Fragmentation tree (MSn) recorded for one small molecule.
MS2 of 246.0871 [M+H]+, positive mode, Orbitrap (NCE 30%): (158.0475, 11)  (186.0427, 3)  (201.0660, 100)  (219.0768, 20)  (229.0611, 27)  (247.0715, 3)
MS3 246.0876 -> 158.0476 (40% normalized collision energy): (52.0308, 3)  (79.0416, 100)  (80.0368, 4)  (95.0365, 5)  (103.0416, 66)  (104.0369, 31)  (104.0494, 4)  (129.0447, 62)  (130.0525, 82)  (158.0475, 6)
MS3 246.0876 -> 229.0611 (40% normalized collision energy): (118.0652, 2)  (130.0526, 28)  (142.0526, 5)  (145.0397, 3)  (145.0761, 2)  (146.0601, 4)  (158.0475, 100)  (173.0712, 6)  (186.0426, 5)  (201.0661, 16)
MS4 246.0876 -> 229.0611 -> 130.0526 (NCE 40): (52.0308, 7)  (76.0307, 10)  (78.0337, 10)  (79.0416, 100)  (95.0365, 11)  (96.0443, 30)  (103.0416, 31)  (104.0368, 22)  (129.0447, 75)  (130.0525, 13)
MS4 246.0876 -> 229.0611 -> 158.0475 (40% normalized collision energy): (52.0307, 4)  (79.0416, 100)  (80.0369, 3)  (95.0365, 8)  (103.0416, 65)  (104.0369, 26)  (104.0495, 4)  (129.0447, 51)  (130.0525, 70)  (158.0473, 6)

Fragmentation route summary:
C12H12N3O3+ -(C3H6NO2)-> C9H6N2O+
C12H12N3O3+ -(H3N)-> C12H9N2O3+ -(C3H3O2)-> C9H6N2O+
Question: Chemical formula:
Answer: C12H11N3O3
Question: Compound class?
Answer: Bipyridines and oligopyridines
Question: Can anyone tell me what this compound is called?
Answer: Dipyrimicin B
Question: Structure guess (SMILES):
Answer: COc1cc(C(N)=O)nc(-c2ccccn2)c1O
